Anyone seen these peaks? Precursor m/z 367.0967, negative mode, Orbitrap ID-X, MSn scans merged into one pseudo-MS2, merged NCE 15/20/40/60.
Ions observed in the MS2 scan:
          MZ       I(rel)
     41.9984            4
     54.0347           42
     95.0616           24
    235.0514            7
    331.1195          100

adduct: [M+Cl]-
neutral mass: 332.1273
formula: C19H16N4O2
diagnostic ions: 41.9984 = cyanate
smiles: Cc1cc(C(=O)Nc2cccc(-c3nc4ccccc4o3)c2)n(C)n1
